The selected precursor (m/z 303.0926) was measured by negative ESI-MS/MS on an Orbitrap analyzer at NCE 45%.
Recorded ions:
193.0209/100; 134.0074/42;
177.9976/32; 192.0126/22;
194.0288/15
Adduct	[M-H]-
Formula	C14H16N4O2S
Smiles	COC(=O)c1cc2cc(CNCCn3ccnc3)sc2[nH]1
